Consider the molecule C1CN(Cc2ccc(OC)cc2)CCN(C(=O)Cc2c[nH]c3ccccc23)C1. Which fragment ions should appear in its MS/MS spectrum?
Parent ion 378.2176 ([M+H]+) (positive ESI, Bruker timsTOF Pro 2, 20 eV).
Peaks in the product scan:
```text
101.108[3]
121.065[100]
250.123[5]
270.161[9]
378.218[90]
```
CCS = 187.3
